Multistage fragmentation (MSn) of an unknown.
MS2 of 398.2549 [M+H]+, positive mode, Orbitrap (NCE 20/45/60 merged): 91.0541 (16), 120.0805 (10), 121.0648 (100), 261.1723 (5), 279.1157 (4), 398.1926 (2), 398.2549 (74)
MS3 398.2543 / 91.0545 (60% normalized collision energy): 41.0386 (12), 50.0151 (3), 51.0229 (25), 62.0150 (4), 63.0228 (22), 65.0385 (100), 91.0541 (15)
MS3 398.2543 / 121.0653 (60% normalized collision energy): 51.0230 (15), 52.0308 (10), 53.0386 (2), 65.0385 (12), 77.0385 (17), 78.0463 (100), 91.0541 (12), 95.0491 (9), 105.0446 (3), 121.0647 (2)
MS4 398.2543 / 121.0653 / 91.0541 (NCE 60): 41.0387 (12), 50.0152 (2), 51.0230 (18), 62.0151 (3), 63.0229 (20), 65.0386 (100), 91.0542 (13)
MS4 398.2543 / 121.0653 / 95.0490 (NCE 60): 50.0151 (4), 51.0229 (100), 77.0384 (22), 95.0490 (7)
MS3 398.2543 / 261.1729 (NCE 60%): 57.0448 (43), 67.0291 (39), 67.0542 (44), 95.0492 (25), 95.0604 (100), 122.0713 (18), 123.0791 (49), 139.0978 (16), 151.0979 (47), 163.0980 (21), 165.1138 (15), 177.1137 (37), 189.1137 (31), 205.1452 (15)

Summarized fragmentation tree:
C22H32N5O2+, minus C15H25N5O2 gives C7H7+
C22H32N5O2+, minus C14H23N5O gives C8H9O+, minus CH2O gives C7H7+
C22H32N5O2+, minus C14H23N5O gives C8H9O+, minus C2H2 gives C6H7O+
C22H32N5O2+, minus C6H9N4 gives C16H23NO2+
1. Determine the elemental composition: C22H31N5O2
2. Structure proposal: CCNc1cc(N2CCC(CCC(=O)NCc3ccc(OC)cc3)CC2)ncn1
3. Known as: 3-{1-[6-(ETHYLAMINO)PYRIMIDIN-4-YL]PIPERIDIN-4-YL}-N-[(4-METHOXYPHENYL)METHYL]PROPANAMIDE
